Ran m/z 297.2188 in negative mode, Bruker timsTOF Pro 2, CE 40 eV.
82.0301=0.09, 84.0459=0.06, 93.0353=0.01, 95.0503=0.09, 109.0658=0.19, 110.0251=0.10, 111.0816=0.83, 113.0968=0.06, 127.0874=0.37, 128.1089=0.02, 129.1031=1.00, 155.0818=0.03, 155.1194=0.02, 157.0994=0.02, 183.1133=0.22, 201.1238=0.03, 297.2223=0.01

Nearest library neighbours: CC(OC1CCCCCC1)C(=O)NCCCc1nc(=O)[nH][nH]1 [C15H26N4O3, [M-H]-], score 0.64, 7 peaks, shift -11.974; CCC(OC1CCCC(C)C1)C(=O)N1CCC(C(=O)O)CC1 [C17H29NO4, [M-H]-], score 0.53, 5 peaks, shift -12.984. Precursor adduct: [M-H]-. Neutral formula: C16H30N2O3. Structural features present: amide. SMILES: CC(C)CNC(=O)CNC(=O)C(C)OC1CCCC(C)C1.
